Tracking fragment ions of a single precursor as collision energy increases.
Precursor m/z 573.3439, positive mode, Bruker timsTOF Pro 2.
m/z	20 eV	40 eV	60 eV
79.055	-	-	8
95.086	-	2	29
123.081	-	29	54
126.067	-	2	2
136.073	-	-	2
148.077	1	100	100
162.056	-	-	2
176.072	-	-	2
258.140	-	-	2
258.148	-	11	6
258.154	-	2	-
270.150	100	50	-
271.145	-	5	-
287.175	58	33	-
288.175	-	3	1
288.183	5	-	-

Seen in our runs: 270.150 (C17H20NO2+) tops the low-energy scan, 148.077 (C9H10NO+) tops the high-energy scan.
How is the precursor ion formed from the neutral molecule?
[2M+H]+
Give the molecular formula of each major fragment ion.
287.175 C17H23N2O2+, 270.150 C17H20NO2+, 258.148 C16H20NO2+, 148.077 C9H10NO+, 123.081 C8H11O+, 95.086 C7H11+
Formula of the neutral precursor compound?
C17H22N2O2
Inferred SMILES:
NCc1ccc2c(c1)OCCN2C(=O)C1C2CCCCC21
